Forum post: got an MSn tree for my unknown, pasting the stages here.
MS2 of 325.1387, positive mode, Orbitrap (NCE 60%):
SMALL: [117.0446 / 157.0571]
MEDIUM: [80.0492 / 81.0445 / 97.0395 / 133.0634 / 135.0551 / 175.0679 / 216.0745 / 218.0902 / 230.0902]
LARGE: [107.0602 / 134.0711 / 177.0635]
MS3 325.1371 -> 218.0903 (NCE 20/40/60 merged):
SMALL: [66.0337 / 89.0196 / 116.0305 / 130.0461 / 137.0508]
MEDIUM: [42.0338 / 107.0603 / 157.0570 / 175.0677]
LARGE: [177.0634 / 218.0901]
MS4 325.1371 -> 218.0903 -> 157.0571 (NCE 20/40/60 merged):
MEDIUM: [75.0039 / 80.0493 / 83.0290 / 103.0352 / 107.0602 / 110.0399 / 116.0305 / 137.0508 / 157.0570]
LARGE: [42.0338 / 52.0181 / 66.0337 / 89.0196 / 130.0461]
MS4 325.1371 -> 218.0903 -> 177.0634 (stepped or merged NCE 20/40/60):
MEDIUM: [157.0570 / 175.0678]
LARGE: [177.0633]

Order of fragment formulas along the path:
C14H16F3N6+ -(C5H5N3)-> C9H11F3N3+ -(C2H4FN)-> C7H7F2N2+
C14H16F3N6+ -(C5H5N3)-> C9H11F3N3+ -(C2H3N)-> C7H8F3N2+
Adduct	[M+H]+
Formula	C14H15F3N6
Name	N,2-dimethyl-N-[1-(pyrazin-2-yl)azetidin-3-yl]-6-(trifluoromethyl)pyrimidin-4-amine
Smiles	Cc1nc(N(C)C2CN(c3cnccn3)C2)cc(C(F)(F)F)n1
